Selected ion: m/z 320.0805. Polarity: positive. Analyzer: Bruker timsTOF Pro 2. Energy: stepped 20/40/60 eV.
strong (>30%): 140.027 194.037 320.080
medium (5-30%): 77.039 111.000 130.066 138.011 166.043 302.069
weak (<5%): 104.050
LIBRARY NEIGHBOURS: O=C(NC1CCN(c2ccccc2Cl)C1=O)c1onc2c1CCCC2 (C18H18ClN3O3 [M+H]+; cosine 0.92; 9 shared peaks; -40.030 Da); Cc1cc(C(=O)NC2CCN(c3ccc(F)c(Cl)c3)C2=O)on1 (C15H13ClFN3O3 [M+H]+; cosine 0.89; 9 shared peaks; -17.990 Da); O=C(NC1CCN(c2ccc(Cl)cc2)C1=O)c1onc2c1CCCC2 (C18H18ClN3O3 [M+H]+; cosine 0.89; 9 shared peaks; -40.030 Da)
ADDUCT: [M+H]+
CANDIDATE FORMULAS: C9H17F3N3O2PS (+0.3 ppm), C15H14ClN3O3 (+2.7 ppm), C7H19Cl2N7OS (-5.2 ppm), C16H9N5O3 (+8.4 ppm); 70 CHNOPSFCl formulas within 10 ppm
FORMULA: C15H14ClN3O3
FRAGMENTS: 302.069 C15H13ClN3O2+; 194.037 C10H9ClNO+; 140.027 C7H7ClN+
GROUPS: amide; lactam; benzene ring; aryl chloride
SMILES: Cc1cc(C(=O)NC2CCN(c3ccccc3Cl)C2=O)on1
